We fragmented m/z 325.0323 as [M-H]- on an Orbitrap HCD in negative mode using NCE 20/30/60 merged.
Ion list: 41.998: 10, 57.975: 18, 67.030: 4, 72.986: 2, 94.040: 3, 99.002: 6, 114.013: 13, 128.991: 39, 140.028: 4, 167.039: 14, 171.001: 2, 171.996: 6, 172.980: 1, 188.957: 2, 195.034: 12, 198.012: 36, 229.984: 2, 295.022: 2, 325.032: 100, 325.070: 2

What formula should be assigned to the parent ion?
C13H11ClFN4OS-
Loss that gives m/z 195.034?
C4H3FN2S
List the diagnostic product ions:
41.998 = cyanate
Formula:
C13H12ClFN4OS
Which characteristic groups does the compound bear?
amide, benzene ring, aryl fluoride, aryl chloride
Common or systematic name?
3-Chloro-5-fluoro-N-[1-(5-methyl-1,3,4-thiadiazol-2-yl)azetidin-3-yl]benzamide
2D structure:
Cc1nnc(N2CC(NC(=O)c3cc(F)cc(Cl)c3)C2)s1
